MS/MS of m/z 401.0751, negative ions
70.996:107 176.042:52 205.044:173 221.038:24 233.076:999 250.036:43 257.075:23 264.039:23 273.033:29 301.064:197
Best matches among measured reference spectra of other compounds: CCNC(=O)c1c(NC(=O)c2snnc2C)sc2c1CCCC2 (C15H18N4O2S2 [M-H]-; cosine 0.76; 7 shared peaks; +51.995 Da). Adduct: [M-H]-. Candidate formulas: C18H18N4O3S2 (+0.9 ppm), C14H23FO8S2 (+1.3 ppm), C18H10F4N6O (-7.1 ppm); 231 CHNOPSFCl formulas within 10 ppm. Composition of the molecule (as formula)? C18H18N4O3S2. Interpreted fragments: 301.064 C15H13N2O3S-, 233.076 C12H13N2OS-, 205.044 C10H9N2OS-, 176.042 C9H8N2S-. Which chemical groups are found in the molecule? amide, furan, thiophene. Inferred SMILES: N(Cc1ccco1)C(=O)c1c(NC(=O)c2snnc2C)sc2c1CCCC2. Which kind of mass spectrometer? Bruker timsTOF Pro 2. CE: 40 eV. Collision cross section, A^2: 194.1.
